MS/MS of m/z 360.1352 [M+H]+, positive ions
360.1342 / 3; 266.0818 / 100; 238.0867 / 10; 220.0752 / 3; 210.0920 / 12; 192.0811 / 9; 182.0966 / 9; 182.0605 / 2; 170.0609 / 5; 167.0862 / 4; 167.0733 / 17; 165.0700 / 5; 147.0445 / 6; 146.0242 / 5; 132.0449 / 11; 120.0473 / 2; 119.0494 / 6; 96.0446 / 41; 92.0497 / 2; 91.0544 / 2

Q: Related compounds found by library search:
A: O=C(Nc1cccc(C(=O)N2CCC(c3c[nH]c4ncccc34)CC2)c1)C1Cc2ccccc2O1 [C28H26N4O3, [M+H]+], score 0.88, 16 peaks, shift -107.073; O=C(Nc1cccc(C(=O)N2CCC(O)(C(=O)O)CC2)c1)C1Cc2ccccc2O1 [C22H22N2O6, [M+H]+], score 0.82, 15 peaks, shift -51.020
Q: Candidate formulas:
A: C15H31Cl2NS2 (+1.2 ppm), C10H22FN5O6S (+1.2 ppm), C21H17N3O3 (+2.6 ppm), C16H17F4N3O2 (+6.2 ppm); 85 CHNOPSFCl formulas within 10 ppm
Q: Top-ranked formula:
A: C21H17N3O3
Q: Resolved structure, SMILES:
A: O=C(Nc1ccncc1)c1cccc(NC(=O)C2Cc3ccccc3O2)c1
Q: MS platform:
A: Bruker timsTOF Pro 2
Q: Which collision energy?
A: 40 eV
Q: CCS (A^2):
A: 199.3
